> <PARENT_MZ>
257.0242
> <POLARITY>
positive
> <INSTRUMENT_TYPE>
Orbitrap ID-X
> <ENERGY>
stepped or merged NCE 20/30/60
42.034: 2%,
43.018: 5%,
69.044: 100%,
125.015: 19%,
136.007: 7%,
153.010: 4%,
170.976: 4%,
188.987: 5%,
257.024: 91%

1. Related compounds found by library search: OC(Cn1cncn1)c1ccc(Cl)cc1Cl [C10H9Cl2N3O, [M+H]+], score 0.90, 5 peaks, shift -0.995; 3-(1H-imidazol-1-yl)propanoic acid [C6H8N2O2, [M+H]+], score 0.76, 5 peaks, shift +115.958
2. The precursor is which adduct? [M+H]+
3. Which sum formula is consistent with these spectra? C11H10Cl2N2O
4. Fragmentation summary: 188.987 C8H7Cl2O+; 170.976 C8H5Cl2+; 153.010 C8H6ClO+; 136.007 C8H5Cl+; 125.015 C7H6Cl+; 69.044 C3H5N2+; 43.018 C2H3O+
5. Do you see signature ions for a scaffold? 125.015 = chlorobenzyl
6. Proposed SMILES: OC(Cn1ccnc1)c1ccc(Cl)cc1Cl
